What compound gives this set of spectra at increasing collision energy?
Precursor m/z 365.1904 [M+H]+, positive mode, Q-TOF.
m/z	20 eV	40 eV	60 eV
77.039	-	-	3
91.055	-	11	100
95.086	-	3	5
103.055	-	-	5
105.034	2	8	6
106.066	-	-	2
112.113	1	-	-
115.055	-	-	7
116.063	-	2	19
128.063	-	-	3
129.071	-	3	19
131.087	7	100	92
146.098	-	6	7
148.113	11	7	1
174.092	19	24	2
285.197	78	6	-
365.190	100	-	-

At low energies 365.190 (C19H29N2O3S+) dominates the spectrum; 91.055 (C7H7+) does so at high energies.
Fragment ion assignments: 285.197 C18H25N2O+, 174.092 C11H12NO+, 148.113 C10H14N+, 131.087 C10H11+, 129.071 C10H9+, 116.063 C9H8+, 91.055 C7H7+. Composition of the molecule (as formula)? C19H28N2O3S. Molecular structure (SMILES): CS(=O)(=O)C1(CNC(=O)N2CCC(c3ccccc3)C2)CCCCC1.
